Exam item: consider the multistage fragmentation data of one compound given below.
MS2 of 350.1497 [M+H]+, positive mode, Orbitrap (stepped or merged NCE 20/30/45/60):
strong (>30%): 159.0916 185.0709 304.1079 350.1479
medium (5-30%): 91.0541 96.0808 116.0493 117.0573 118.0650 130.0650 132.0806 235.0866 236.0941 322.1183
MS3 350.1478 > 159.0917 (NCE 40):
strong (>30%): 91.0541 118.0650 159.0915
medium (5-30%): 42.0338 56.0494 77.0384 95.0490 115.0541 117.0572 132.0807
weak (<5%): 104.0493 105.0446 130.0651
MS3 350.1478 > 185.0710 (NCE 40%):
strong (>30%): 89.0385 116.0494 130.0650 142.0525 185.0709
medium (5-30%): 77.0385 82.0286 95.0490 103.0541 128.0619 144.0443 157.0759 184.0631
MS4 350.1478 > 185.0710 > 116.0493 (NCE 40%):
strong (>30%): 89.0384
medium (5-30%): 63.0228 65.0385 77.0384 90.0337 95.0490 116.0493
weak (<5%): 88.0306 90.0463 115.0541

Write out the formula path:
C20H20N3O3+ -(C10H9NO3)-> C10H11N2+
C20H20N3O3+ -(C9H11NO2)-> C11H9N2O+ -(C3H3NO)-> C8H6N+
{"formula": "C20H19N3O3", "smiles": "CCOC(=O)c1cccc(NC(=O)c2cc(C)nn2-c2ccccc2)c1", "name": "ETHYL 3-(3-METHYL-1-PHENYL-1H-PYRAZOLE-5-AMIDO)BENZOATE"}
